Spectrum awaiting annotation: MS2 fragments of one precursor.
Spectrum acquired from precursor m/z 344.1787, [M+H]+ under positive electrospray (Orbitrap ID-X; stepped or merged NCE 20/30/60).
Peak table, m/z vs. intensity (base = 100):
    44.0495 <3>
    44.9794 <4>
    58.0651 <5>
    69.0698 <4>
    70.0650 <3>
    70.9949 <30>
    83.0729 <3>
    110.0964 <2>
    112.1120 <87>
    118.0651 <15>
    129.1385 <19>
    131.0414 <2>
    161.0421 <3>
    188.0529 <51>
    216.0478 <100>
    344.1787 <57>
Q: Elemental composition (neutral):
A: C19H25N3OS
Q: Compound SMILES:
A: Cc1ccc(-c2nc(CC(=O)NCC3CCN(C)CC3)cs2)cc1
